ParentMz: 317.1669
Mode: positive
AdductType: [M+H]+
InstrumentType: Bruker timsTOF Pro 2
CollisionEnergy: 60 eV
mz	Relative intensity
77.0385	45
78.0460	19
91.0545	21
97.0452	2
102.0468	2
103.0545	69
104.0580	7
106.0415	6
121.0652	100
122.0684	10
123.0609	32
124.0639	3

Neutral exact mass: 316.1587
State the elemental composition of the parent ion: C18H22FN2O2+
Assign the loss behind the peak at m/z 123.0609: C10H14N2O2
Top-ranked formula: C18H21FN2O2
Present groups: methoxy; urea; benzene ring; aryl fluoride
Assigned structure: COc1ccc(CNC(=O)N(C)C(C)c2ccc(F)cc2)cc1
